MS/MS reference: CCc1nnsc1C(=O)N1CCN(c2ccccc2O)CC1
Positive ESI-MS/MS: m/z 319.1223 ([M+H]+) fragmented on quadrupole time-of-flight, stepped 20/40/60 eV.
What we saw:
Strong at m/z 113.0052 / 177.1028 / 205.0973.
Medium at m/z 79.0443 / 84.0467 / 84.9769 / 134.0587 / 142.0723 / 154.0303 / 160.0809 / 188.1055.
Weak at m/z 154.0691.
